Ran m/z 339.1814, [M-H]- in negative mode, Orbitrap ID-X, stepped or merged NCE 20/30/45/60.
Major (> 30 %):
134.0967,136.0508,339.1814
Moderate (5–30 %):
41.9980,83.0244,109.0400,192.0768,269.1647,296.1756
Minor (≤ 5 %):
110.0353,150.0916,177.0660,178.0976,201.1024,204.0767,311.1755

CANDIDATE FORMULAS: C18H28O6 (+0.3 ppm), C11H28N6O4S (-1.8 ppm), C19H32OS2 (-2.3 ppm), C19H24N4O2 (-3.7 ppm); 21 CHNOPSFCl formulas within 5 ppm
FORMULA: C19H24N4O2
FRAGMENTS: 192.0768 C9H10N3O2-, 136.0508 C6H6N3O-, 134.0967 C9H12N-
DIAGNOSTIC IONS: 41.9980 = cyanate
SMILES: CC(C)c1cccc(NC(=O)C2CCCN(c3cn[nH]c(=O)c3)C2)c1
NAME: 1-(6-OXO-1,6-DIHYDROPYRIDAZIN-4-YL)-N-[3-(PROPAN-2-YL)PHENYL]PIPERIDINE-3-CARBOXAMIDE
